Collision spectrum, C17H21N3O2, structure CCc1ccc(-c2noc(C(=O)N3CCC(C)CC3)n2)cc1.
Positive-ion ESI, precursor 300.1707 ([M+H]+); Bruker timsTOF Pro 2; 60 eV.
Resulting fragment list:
69.0699  25; 77.0388  72;
79.0542  59; 83.0485  9;
83.0853  93; 84.0447  8;
84.0809  100; 97.0651  17;
98.0963  40; 103.0544  31;
105.0705  14; 126.0920  40
CCS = 178.2
